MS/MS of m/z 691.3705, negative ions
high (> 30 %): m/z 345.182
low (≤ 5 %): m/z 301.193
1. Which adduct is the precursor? [2M-H]-
2. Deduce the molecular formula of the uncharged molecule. C19H26N2O4
3. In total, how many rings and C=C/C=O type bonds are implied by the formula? 8
4. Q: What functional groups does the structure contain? carboxylic acid, amide, benzene ring, piperazine
5. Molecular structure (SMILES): CC(C)(C)C(=O)N1CCN(C(=O)CCc2ccc(C(=O)O)cc2)CC1
6. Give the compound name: 4-{3-[4-(2,2-dimethylpropanoyl)piperazin-1-yl]-3-oxopropyl}benzoic acid
7. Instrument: Bruker timsTOF Pro 2
8. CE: 40 eV
9. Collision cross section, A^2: 261.9
